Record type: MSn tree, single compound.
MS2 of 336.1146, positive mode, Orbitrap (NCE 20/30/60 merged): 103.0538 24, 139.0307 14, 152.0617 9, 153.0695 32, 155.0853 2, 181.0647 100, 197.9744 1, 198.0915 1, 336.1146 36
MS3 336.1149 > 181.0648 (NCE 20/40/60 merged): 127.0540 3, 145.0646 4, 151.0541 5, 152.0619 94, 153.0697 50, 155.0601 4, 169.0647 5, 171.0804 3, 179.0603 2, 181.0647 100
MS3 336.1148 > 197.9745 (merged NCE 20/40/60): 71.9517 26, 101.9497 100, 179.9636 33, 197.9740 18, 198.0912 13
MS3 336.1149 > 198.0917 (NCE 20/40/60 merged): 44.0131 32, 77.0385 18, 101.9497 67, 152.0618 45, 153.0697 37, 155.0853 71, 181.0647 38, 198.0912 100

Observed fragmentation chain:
C21H19ClNO+ -(C8H10ClN)-> C13H9O+
C21H19ClNO+ -(C8H7Cl)-> C13H12NO+
{"adduct": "[M+H]+", "formula": "C21H18ClNO", "smiles": "C(Cc1cccc(Cl)c1)NC(=O)c1ccc(-c2ccccc2)cc1", "name": "N-[2-(3-chlorophenyl)ethyl]biphenyl-4-carboxamide"}
